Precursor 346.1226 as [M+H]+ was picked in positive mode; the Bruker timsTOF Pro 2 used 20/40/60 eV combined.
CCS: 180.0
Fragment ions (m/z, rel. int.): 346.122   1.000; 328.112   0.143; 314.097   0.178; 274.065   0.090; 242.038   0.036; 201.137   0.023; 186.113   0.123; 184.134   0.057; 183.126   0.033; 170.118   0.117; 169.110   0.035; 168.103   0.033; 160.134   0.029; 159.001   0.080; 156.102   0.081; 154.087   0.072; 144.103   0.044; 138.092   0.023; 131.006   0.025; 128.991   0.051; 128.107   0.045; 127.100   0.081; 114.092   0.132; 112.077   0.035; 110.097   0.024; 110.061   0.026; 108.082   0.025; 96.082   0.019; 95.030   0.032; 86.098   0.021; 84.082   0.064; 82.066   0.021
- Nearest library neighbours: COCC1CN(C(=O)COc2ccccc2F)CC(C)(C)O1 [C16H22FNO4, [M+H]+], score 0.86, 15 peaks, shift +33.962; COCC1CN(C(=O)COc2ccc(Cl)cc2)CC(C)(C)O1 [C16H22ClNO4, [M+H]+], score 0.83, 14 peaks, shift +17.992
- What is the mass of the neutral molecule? 345.1143
- Suggest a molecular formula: C16H21ClFNO4
- What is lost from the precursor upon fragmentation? H2O (water) to 328.112; CH4O (methanol) to 314.097
- What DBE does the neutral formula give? 6
- Substructures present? amide; methoxy; benzene ring; morpholine; aryl fluoride; aryl chloride
- What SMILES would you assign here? COCC1CN(C(=O)COc2ccc(F)cc2Cl)CC(C)(C)O1
